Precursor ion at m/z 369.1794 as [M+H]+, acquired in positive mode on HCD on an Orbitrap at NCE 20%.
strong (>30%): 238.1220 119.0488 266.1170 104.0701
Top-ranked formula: C21H24N2O4. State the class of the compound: Hybrid peptides. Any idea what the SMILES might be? COC(=O)CCNC(=O)C(Cc1ccccc1)NC(=O)c1ccc(C)cc1.
